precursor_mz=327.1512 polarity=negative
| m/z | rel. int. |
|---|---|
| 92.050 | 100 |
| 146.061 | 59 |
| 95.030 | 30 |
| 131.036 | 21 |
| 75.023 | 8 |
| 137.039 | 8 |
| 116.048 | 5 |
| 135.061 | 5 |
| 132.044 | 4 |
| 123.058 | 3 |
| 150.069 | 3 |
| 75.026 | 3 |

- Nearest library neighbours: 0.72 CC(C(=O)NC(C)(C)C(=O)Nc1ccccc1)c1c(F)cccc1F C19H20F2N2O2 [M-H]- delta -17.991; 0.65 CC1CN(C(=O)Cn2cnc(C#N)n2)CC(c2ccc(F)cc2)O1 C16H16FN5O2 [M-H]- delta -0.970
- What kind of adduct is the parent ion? [M-H]-
- MONOISOTOPIC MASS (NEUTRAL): 328.1587
- Formula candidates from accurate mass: C19H21FN2O2 (-0.7 ppm), C11H28N4O3S2 (-5.5 ppm), C13H26ClFN2O4 (+6.0 ppm), C11H20N8O4 (-6.9 ppm); 41 CHNOPSFCl formulas within 10 ppm
- Elemental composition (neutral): C19H21FN2O2
- Major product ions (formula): 146.061 C9H8NO-, 131.036 C8H5NO-, 95.030 C6H4F-, 92.050 C6H6N-, 75.023 C6H3-
- Please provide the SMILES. CC(C(=O)Nc1ccccc1)N1CCOC(c2cccc(F)c2)C1
- MS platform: Bruker timsTOF Pro 2
- CE: 60 eV
- CCS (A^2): 182.9
